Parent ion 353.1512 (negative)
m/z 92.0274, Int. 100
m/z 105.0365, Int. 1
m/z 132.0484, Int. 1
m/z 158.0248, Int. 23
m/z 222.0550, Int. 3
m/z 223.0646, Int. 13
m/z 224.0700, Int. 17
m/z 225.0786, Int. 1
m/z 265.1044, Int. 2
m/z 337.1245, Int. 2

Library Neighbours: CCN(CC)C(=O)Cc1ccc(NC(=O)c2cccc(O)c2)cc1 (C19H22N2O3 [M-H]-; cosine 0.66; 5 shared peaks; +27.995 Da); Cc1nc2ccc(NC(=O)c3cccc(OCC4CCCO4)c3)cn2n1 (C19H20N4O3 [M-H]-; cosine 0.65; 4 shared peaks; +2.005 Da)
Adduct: [M-H]-
Formula: C20H22N2O4
Fragments: 224.0700 C14H10NO2-, 223.0646 C14H9NO2-, 158.0248 C9H4NO2-, 92.0274 C6H4O-
Groups: amide, methoxy, benzene ring, morpholine
Smiles: COc1cccc(C(=O)Nc2ccc(CC(=O)N3CCOCC3)cc2)c1
Instrument: Bruker timsTOF Pro 2
Collision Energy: 60 eV
Ccs: 195.2
